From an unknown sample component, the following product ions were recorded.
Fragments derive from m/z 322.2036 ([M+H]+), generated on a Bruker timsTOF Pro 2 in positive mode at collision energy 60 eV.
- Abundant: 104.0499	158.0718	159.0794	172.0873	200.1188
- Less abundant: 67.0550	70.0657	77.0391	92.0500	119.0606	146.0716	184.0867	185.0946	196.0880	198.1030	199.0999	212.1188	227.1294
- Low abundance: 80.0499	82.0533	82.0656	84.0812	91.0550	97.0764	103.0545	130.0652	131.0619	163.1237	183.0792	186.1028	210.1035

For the [M+H]+ case the neutral comes to 322.2036 - 1.0073 = 321.1963 Da.
10 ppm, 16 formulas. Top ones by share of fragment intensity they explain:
C16H24FN5O -0.5 ppm, 91%
C18H28ClN3 -2.7 ppm, 54%
C19H23N5 +3.0 ppm, 98%
C16H27N5S -7.5 ppm, 87%
The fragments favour C19H23N5 (+3.0 ppm; RDBE 11).
Interpretation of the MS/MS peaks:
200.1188 C12H14N3+, loss of C7H10N2
198.1030 C12H12N3+, loss of C7H12N2
172.0873 C10H10N3+, loss of C9H14N2
159.0794 C9H9N3+, loss of C10H15N2
158.0718 C9H8N3+, loss of C10H16N2
119.0606 C7H7N2+, loss of C12H17N3
104.0499 C7H6N+, loss of C12H18N4
Fragments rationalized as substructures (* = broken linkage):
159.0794 *C(*)c1n[nH]c(-c2ccccc2)n1
158.0718 *C(*)c1n[nH]c(-c2ccccc2)n1
Verdict: N#CC1CCC(N2CCCC(c3n[nH]c(-c4ccccc4)n3)C2)C1 (formula C19H23N5).
Chiral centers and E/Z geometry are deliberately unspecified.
